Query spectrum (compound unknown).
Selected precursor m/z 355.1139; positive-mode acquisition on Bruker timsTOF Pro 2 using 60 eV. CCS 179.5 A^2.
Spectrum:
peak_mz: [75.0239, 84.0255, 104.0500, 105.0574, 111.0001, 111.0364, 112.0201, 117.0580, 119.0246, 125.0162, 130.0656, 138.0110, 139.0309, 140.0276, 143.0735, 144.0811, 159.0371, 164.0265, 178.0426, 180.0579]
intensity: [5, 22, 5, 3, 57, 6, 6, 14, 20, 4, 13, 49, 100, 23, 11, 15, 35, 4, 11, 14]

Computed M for [M+H]+: 355.1139 - 1.0073 = 354.1066
Of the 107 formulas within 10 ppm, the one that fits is C16H17ClF2N4O (+2.1 ppm, RDBE 9).
What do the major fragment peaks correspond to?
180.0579 C10H11ClN+, loss of C6H7F2N3O
164.0265 C9H7ClN+, loss of C7H11F2N3O
144.0811 C10H10N+, loss of C6H8ClF2N3O
139.0309 C8H8Cl+, loss of C8H10F2N4O
138.0110 C7H5ClN+, loss of C9H13F2N3O
130.0656 C9H8N+, loss of C7H10ClF2N3O
119.0246 C6H3N2O+, loss of C10H15ClF2N2
111.0001 C6H4Cl+, loss of C10H14F2N4O
104.0500 C7H6N+, loss of C9H12ClF2N3O
Substructure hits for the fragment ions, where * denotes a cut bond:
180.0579 *C1CCN(c2ccc(Cl)cc2)C1
164.0265 *CCN(C*)c1ccc(Cl)cc1
144.0811 *c1ccc(N2CCC(*)C2)cc1
111.0001 *c1ccc(Cl)cc1
Result: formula C16H17ClF2N4O, SMILES O=C(NC1CCN(c2ccc(Cl)cc2)C1)c1ccnn1CC(F)F
